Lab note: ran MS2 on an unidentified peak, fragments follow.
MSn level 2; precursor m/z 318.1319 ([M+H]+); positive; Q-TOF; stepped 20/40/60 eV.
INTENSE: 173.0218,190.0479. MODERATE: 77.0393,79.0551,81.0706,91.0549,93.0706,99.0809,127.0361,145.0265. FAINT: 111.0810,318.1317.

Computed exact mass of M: 317.1239. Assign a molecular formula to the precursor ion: C15H19F3NO3+. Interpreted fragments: 190.0479 C8H7F3NO+, 173.0218 C8H4F3O+, 145.0265 C7H4F3+. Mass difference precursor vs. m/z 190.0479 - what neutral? C7H12O2. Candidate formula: C15H18F3NO3. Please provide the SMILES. C(CO)C1(NC(=O)c2ccc(F)c(C(F)F)c2)CCOCC1.
